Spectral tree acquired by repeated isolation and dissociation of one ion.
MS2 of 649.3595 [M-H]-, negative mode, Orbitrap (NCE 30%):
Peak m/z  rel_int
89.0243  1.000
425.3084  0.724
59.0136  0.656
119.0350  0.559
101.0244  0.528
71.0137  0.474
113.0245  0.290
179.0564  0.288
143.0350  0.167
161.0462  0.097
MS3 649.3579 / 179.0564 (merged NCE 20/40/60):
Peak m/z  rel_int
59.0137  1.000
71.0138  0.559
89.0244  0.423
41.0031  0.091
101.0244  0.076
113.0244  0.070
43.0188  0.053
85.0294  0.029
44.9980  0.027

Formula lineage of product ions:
C35H53O11-, minus C29H42O5 gives C6H11O6-
Question: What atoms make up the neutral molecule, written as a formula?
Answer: C35H54O11
Question: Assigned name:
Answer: Fallaxsaponin A
Question: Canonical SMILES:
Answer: C(O)C1OC(OC2C(O)CC3(C)C4CCC5=C(CCC6(C(=O)O)CCC(C)(C)CC56)C4(C)CCC3C2(C)C(=O)O)C(O)C(O)C1O
